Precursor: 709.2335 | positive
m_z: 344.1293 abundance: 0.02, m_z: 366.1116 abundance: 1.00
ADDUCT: [2M+Na]+
FORMULA: C19H18FNO4
RDBE: 11
INSTRUMENT: Bruker timsTOF Pro 2
COLLISION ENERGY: 40 eV
CCS: 257.5
